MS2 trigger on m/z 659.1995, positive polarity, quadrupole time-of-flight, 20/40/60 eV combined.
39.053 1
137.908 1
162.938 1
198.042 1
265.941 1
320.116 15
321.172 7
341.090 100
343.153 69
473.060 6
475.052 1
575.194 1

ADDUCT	[2M+Na]+
FORMULA	C16H18N2O3S
SMILES	O=C(c1ccc2nc(C)ccc2c1)N(C)C1CCS(=O)(=O)C1
